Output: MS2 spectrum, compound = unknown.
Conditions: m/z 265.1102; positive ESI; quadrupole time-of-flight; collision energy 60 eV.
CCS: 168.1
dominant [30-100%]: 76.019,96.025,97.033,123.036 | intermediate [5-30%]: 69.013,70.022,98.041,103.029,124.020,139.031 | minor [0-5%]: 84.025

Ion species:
[M+H]+
Identify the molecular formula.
C12H13FN4O2
Identify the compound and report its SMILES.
CC(=O)NC(C)(C)c1noc(-c2ccncc2F)n1
Name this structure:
N-{2-[5-(3-fluoropyridin-4-yl)-1,2,4-oxadiazol-3-yl]propan-2-yl}acetamide
